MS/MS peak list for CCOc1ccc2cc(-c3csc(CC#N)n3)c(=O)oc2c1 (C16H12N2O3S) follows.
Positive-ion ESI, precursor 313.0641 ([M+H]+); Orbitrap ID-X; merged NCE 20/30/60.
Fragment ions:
m/z 313.0641 int 100 ann C16H13N2O3S+
m/z 286.0534 int 5 ann C15H12NO3S+
m/z 285.0329 int 12 ann C14H9N2O3S+
m/z 258.0218 int 16 ann C13H8NO3S+
m/z 246.0341 int 3
m/z 230.0268 int 5 ann C12H8NO2S+
m/z 229.0429 int 10
m/z 218.0030 int 29
m/z 202.0318 int 3 ann C11H8NOS+
m/z 191.0157 int 2
m/z 190.0079 int 5
m/z 175.0211 int 2
m/z 163.0207 int 8
m/z 131.0488 int 4 ann C9H7O+
